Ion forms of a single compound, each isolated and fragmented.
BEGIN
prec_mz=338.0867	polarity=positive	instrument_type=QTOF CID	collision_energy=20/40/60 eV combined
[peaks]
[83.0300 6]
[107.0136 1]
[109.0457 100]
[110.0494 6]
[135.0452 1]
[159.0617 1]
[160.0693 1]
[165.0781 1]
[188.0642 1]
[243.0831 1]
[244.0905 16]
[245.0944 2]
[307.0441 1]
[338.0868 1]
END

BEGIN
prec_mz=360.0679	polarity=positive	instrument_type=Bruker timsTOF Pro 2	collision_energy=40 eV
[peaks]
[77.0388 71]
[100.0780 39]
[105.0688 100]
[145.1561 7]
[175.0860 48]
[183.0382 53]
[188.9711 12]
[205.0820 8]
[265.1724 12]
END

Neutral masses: 337.0794 from 338.0867 as [M+H]+, 337.0787 from 360.0679 as [M+Na]+.
Q: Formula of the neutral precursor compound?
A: C16H16FNO4S
Q: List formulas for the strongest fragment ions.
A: from the [M+Na]+ precursor, 105.0688 C8H9+, 77.0388 C6H5+
Q: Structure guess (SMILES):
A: CN(Cc1ccccc1F)S(=O)(=O)c1ccc2c(c1)OCCO2
